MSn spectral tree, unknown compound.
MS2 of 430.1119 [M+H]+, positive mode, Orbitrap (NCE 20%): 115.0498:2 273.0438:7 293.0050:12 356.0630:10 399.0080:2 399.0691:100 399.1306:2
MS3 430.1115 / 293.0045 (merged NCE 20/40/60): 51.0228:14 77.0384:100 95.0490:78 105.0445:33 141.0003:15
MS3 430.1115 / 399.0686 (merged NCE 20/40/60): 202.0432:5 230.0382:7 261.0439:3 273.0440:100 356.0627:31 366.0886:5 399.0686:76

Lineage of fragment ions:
C18H20N7O2S2+, minus CH5N gives C17H15N6O2S2+
1. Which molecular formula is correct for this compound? C18H19N7O2S2
2. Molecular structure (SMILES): CNC(=O)NC(=O)CSc1nnc(CSc2ccc(C)nn2)n1-c1ccccc1
